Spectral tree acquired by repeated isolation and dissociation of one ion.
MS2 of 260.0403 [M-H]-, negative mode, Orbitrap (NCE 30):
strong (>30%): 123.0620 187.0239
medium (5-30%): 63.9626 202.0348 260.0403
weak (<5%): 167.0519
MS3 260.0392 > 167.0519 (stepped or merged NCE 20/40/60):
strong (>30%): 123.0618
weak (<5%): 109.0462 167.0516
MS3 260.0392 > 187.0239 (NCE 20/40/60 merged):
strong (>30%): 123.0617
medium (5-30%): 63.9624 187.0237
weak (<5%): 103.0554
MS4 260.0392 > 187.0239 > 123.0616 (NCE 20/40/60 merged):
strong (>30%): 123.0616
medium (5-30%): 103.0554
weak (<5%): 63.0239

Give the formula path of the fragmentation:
C10H11FNO4S- -(C2H3NO2)-> C8H8FO2S- -(O2S)-> C8H8F-
{"formula": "C10H12FNO4S", "smiles": "Cc1cc(F)cc(C)c1S(=O)(=O)NCC(=O)O"}
